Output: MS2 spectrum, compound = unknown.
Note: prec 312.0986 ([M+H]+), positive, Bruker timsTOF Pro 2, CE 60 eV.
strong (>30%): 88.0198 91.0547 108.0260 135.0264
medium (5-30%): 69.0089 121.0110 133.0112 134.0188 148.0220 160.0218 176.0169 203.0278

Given [M+H]+, one obtains M = 312.0986 - 1.0073 = 311.0913 Da.
Elemental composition C14H15F2N3OS (+3.0 ppm, RDBE 8), picked from 50 formulas within 10 ppm.
Fragment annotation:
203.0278 C10H7N2OS+, loss of C4H9F2N
160.0218 C9H6NS+, loss of C5H10F2N2O
108.0260 C3H4F2NO+, loss of C11H12N2S
88.0198 C3H3FNO+, loss of C11H13FN2S
For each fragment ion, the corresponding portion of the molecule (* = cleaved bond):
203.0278 *C(=O)Nc1ncc(-c2ccccc2)s1
160.0218 *c1ncc(-c2ccccc2)s1
108.0260 *C(=O)N(*)CC(F)F
Correct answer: CCN(CC(F)F)C(=O)Nc1ncc(-c2ccccc2)s1 with formula C14H15F2N3OS
